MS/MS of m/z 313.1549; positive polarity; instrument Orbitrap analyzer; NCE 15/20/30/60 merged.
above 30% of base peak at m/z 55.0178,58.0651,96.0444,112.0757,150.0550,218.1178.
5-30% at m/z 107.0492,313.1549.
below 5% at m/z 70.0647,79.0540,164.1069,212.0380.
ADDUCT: [M+H]+
CANDIDATE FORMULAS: C9H22FN6O3P (+0.4 ppm), C18H20N2O3 (+0.7 ppm), C11H26ClN4O2P (-1.8 ppm), C13H23F3N2OS (-2.2 ppm); 19 CHNOPSFCl formulas within 5 ppm
FORMULA: C18H20N2O3
SMILES: c1ccc(=O)n(CCC(=O)N2Cc3ccccc3OC(C)C2)c1
